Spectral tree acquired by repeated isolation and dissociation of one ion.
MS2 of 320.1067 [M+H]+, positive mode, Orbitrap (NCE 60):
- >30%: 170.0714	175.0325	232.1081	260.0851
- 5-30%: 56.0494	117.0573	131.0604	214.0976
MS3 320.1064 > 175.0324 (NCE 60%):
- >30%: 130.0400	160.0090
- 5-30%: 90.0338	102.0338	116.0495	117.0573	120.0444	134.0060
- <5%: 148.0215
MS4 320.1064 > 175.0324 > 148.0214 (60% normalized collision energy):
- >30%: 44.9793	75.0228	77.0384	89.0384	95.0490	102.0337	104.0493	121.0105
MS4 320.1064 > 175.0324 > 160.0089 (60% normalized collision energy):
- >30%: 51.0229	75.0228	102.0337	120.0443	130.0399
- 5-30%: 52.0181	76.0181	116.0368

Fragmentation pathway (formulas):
C15H18N3O3S+ -(C6H11NO3)-> C9H7N2S+ -(CHN)-> C8H6NS+
C15H18N3O3S+ -(C6H11NO3)-> C9H7N2S+ -(CH3)-> C8H4N2S+
Based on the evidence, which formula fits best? C15H17N3O3S
What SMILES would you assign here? COC(=O)CSc1nc(N2CCOCC2)c2ccccc2n1
